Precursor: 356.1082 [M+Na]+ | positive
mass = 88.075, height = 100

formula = C15H18F3NO4
name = N-[2-methoxy-1-(oxolan-2-yl)ethyl]-4-(trifluoromethoxy)benzamide
smiles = c1(C(=O)NC(COC)C2CCCO2)ccc(OC(F)(F)F)cc1
instrument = Orbitrap ID-X
collision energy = NCE 45%
